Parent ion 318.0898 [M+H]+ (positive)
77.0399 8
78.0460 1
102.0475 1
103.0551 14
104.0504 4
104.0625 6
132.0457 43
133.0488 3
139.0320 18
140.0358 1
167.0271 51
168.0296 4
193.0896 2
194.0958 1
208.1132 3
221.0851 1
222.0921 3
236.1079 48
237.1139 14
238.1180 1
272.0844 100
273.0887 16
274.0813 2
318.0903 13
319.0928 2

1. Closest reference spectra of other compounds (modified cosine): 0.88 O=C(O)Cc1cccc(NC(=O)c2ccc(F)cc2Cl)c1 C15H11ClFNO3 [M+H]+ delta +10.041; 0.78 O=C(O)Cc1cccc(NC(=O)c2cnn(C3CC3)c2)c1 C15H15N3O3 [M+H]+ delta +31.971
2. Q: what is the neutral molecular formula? C17H16ClNO3
3. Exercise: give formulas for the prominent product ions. 272.0844 C16H15ClNO+; 236.1079 C16H14NO+; 167.0271 C9H8ClO+; 139.0320 C8H8Cl+; 132.0457 C8H6NO+
4. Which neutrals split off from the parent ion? CH2O2 (formic acid (or H2O + CO)) to 272.0844
5. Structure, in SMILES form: Cc1cc(Cl)c(C(=O)Nc2cccc(CC(=O)O)c2)cc1C
6. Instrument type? Bruker timsTOF Pro 2
7. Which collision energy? stepped 20/40/60 eV
